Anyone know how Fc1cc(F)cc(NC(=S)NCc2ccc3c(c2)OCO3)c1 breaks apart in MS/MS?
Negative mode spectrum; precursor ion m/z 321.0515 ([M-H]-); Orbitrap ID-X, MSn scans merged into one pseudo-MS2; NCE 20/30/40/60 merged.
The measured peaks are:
128.0315;100 <C6H4F2N->
88.0192;46 <C6H2N->
87.0114;32 <C6HN->
192.0120;21 <C9H6NO2S->
108.0255;19 <C6H3FN->
57.9755;13 <CNS->
159.0324;6
131.0376;6 <C8H5NO->
321.0504;5 <C15H11F2N2O2S->
162.0018;3 <C8H4NOS->
